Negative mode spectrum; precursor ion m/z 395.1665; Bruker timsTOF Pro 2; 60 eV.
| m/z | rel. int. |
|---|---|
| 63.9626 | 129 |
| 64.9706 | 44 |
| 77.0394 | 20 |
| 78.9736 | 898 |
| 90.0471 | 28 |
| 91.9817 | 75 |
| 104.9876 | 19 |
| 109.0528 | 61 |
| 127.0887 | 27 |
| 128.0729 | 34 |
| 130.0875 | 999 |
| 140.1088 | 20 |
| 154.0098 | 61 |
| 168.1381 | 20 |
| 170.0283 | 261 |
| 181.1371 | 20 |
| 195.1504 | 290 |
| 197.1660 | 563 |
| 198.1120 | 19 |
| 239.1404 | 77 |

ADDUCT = [M-H]-
FORMULA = C19H28N2O5S
SMILES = CCC(C)C(NC(=O)C1CCN(S(=O)(=O)Cc2ccccc2)CC1)C(=O)O
